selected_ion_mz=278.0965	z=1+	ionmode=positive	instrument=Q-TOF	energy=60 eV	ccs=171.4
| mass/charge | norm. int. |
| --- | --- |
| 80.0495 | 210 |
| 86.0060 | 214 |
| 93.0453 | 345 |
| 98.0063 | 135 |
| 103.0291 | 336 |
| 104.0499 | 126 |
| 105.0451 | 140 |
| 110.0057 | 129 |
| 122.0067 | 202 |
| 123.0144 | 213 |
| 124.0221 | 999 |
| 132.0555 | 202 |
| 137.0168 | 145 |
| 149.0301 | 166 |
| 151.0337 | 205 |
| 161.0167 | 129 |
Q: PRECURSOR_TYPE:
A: [M+H]+
Q: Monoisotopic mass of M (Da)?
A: 277.0885
Q: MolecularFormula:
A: C13H15N3O2S
Q: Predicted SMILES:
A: CC(C)(C)n1cc(C=Cc2ncc(C(=O)O)s2)cn1
